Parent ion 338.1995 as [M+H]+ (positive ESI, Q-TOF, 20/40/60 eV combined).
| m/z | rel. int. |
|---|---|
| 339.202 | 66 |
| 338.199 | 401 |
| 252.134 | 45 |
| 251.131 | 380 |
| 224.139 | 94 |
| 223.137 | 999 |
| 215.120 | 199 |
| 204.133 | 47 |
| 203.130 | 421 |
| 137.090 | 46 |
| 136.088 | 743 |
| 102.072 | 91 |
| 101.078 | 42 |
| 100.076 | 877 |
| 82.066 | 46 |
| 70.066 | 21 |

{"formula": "C16H24FN5O2", "smiles": "O=C(C1CC(F)CN1Cc1nnc2n1CCCC2)N1CCOCC1"}
